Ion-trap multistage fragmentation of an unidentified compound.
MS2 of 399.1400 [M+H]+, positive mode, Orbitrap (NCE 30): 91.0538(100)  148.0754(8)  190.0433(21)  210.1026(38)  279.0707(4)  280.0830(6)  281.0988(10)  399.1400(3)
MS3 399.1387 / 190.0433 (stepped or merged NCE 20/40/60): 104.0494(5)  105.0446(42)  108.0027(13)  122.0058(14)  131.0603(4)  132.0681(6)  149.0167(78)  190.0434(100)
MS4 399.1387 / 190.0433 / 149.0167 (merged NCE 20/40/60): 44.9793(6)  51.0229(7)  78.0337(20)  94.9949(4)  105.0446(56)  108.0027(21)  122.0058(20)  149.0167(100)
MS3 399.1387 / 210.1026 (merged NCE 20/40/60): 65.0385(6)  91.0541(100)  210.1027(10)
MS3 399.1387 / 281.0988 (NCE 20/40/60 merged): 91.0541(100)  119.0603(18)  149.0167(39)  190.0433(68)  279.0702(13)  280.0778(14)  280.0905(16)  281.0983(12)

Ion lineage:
C22H19N6S+, minus C13H11N3 gives C9H8N3S+, minus C2H3N gives C7H5N2S+
C22H19N6S+, minus C6H4N3 gives C16H15N3S+
Question: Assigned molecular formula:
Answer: C22H18N6S
Question: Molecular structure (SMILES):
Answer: c1ccc(CSc2nnc(Cn3nnc4ccccc43)n2-c2ccccc2)cc1
